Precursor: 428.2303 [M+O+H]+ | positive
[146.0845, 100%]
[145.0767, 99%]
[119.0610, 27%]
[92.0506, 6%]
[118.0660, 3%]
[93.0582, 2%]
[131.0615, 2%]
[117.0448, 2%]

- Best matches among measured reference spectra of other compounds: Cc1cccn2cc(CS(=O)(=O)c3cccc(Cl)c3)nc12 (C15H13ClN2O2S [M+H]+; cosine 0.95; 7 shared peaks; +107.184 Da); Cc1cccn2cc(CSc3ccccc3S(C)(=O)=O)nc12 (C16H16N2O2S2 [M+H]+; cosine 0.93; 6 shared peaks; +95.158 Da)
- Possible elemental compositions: C19H38FNO3S2 (+1.0 ppm), C22H29N5O3 (+2.6 ppm), C19H33ClF3N3O (+4.1 ppm); 58 CHNOPSFCl formulas within 10 ppm
- Top-ranked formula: C22H29N5O3
- Fragment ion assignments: 146.0845 C9H10N2+; 145.0767 C9H9N2+; 119.0610 C7H7N2+
- Structure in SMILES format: CCOC1(c2nc(C3CCCO3)no2)CCN(Cc2cn3cc(C)ccc3n2)CC1
- MS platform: Bruker timsTOF Pro 2
- Which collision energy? 60 eV
- Collision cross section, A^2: 211.9
